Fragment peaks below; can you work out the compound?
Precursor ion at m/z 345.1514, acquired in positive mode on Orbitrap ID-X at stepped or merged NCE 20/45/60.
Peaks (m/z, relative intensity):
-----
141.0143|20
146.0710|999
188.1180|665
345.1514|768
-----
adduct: [M+H]+
neutral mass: 344.1449
precursor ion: C18H19F2N4O+
fragments: 188.1180 C11H14N3+, 146.0710 C8H8N3+
formula: C18H18F2N4O
rdbe: 11
groups: amide, benzene ring, pyridine, imidazole, aryl fluoride
name: 3,5-DIFLUORO-N-(2-{3-PROPYL-3H-IMIDAZO[4,5-B]PYRIDIN-2-YL}ETHYL)BENZAMIDE
smiles: CCCn1c(CCNC(=O)c2cc(F)cc(F)c2)nc2cccnc21
